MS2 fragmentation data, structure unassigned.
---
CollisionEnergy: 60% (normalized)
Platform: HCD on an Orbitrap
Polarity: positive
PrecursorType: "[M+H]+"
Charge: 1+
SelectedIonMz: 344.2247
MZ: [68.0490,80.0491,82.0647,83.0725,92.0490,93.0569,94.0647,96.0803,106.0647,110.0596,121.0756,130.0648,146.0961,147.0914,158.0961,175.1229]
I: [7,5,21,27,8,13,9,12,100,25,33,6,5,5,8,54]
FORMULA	C19H26FN5
SMILES	CC(C)c1ncnc(N(C)C2CCCN(Cc3ccccn3)C2)c1F
